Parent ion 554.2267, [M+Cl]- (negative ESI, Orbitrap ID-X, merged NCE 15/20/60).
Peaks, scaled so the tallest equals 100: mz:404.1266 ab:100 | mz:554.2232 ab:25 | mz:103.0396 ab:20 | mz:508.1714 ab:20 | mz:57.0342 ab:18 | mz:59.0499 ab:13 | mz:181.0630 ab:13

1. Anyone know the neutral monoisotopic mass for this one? 519.2570
2. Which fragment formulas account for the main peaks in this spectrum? 57.0342 C3H5O-
3. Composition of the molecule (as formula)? C25H32F3N7O2
4. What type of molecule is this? Organoheterocyclic compounds > Piperidines > Phenylpiperidines
5. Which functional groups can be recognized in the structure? amide, tertiary amine, benzene ring, piperidine, piperazine, trifluoromethyl
6. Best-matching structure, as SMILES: CC(=O)N1CCN(CCOc2ccc(C3CCN(C4=Nn5c(nnc5C(F)(F)F)CC4)CC3)cc2)CC1
